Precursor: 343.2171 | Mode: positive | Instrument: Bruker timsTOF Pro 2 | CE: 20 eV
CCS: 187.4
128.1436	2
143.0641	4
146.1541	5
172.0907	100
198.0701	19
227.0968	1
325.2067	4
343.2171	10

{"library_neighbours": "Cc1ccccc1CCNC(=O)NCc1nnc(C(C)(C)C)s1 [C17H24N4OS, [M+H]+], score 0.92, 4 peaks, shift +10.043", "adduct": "[M+H]+", "candidate_formulas": "C9H30N10S2 (+0.6 ppm), C16H27F5N2 (+1.1 ppm), C16H30N4O2S (+2.6 ppm), C19H32FO2P (-7.5 ppm); 28 CHNOPSFCl formulas within 10 ppm", "formula": "C16H30N4O2S", "fragments": "198.0701 C8H12N3OS+; 172.0907 C7H14N3S+; 146.1541 C8H20NO+", "rdbe": "4", "smiles": "CC(C)C(O)C(C)(C)CNC(=O)NCc1nnc(C(C)(C)C)s1", "name": "1-[(5-tert-butyl-1,3,4-thiadiazol-2-yl)methyl]-3-(3-hydroxy-2,2,4-trimethylpentyl)urea"}
